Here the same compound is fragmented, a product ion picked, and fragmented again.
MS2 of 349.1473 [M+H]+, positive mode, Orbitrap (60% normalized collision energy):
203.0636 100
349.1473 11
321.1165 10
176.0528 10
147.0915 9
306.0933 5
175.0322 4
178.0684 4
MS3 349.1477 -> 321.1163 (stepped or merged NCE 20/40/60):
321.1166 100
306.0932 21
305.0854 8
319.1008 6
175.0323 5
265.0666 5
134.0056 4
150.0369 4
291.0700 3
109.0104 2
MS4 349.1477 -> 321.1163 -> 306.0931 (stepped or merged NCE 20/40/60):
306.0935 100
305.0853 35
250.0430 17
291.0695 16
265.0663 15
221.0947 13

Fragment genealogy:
C20H21N4S+ -(C2H4)-> C18H17N4S+ -(CH3)-> C17H14N4S+
Q: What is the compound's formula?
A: C20H20N4S
Q: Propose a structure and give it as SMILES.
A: Cc1nc(-n2cnc3cc(C)c(C)cc32)c2c3c(sc2n1)CCCC3
